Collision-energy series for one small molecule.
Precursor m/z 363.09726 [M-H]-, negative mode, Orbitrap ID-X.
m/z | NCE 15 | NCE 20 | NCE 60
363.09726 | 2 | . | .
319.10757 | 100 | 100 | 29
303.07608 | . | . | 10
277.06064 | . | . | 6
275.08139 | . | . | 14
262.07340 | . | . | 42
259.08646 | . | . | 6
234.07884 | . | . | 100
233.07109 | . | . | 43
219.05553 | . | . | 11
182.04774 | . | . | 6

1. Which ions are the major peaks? 319.10757 C19H15N2O3-, 303.07608 C18H11N2O3-, 275.08139 C17H11N2O2-, 233.07109 C15H9N2O-, 219.05553 C14H7N2O-
2. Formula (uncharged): C20H16N2O5
3. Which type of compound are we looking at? Camptothecins
4. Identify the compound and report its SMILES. CCC1(O)C(=O)OCc2c1cc1n(c2=O)Cc2cc3c(O)cccc3nc2-1
